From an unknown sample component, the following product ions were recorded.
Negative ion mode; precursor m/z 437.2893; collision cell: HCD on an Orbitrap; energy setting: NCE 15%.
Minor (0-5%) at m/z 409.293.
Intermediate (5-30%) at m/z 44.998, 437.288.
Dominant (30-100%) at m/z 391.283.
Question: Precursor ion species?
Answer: [M+HCOO]-
Question: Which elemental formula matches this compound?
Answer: C24H40O4
Question: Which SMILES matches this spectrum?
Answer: CC(CCC(=O)O)C1CCC2C3C(O)CC4CC(O)CCC4(C)C3CCC12C
